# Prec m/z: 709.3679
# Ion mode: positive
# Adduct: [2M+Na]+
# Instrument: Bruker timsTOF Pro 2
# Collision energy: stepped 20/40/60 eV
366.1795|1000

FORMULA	C19H25N3O3
